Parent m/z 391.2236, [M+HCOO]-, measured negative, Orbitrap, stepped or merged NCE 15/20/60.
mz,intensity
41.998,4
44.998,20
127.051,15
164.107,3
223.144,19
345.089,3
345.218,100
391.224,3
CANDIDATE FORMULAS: C20H30N2O3 (-0.7 ppm), C13H30N8OS (-2.7 ppm), C15H30F4N2O2 (+3.1 ppm), C13H27FN8O2 (+3.7 ppm), C17H31FN2O4 (-4.0 ppm); 10 CHNOPSFCl formulas within 5 ppm
FORMULA: C20H30N2O3
FRAGMENTS: 345.218 C20H29N2O3-, 223.144 C12H19N2O2-, 127.051 C5H7N2O2-
SMILES: O=C(NC1COCC1NC(=O)C1CCC=CCC1)C1CCC=CCC1
